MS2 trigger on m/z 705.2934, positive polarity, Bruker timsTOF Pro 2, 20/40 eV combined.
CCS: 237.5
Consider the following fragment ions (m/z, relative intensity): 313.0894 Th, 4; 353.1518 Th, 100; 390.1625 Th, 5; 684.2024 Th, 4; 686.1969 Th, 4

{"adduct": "[2M+H]+", "neutral_mass": "352.1432", "formula": "C15H23F3N2O2S", "precursor_ion": "C30H47F6N4O4S2+"}
